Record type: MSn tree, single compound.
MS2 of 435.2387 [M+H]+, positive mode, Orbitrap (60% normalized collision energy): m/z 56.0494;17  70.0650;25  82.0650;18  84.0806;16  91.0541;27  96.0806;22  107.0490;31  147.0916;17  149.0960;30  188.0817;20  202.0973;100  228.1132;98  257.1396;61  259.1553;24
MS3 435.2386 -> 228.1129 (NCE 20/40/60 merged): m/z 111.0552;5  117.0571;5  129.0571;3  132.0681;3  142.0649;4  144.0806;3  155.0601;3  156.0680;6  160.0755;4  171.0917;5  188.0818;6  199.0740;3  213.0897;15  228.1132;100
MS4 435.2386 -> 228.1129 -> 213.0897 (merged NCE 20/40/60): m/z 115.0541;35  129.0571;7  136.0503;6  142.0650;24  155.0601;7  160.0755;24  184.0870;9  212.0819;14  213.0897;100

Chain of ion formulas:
C25H31N4O3+ -(C12H17NO2)-> C13H14N3O+ -(CH3)-> C12H11N3O+
Formula	C25H30N4O3
Smiles	CC(C)c1ccc(OCC(=O)N2CCC(c3nn(C)c(=O)n3-c3ccccc3)CC2)cc1
